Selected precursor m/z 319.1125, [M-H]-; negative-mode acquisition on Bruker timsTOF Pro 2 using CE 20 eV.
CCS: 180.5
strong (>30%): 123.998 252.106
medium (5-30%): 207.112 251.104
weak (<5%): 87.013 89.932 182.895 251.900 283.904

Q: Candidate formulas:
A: C10H19F3N2O6 (+0.8 ppm), C16H20N2O3S (+1.0 ppm), C8H19ClF2N6O3 (+7.0 ppm), C9H20F3N4O3P (-8.5 ppm); 55 CHNOPSFCl formulas within 10 ppm
Q: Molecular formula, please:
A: C16H20N2O3S
Q: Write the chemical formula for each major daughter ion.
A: 123.998 C6H4OS-
Q: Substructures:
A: amide, phenol, thioether, benzene ring, piperazine
Q: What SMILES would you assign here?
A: O=C(CSc1ccc(O)cc1)N1CCN(C(=O)C2CC2)CC1
Q: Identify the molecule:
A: 1-(4-cyclopropanecarbonylpiperazin-1-yl)-2-[(4-hydroxyphenyl)sulfanyl]ethan-1-one
